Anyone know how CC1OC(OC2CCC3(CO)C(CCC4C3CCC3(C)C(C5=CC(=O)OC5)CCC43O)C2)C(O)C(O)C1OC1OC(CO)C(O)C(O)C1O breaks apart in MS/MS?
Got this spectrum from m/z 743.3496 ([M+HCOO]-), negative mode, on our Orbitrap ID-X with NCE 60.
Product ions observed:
59.0135 | 100 C2H3O2-; 71.0134 | 34 C3H3O2-; 73.0292 | 32 C3H5O2-; 85.0291 | 39 C4H5O2-; 101.0241 | 18 C4H5O3-; 389.2300 | 29
